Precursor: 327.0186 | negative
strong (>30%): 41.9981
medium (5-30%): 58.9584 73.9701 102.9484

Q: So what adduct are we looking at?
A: [M-H]-
Q: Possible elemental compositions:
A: C9H9ClN8O2S (+0.3 ppm), C11H12ClF3N2O2S (-0.4 ppm), C9H14ClF4O4P (+1.3 ppm), C15H9N2O5P (+3.0 ppm); 48 CHNOPSFCl formulas within 5 ppm
Q: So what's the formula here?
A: C11H12ClF3N2O2S
Q: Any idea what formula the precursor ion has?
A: C11H11ClF3N2O2S-
Q: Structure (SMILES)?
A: O=C(c1s[nH]c(=O)c1Cl)N(CCC(F)(F)F)CC1CC1
Q: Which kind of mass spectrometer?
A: Orbitrap ID-X
Q: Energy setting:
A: NCE 60%
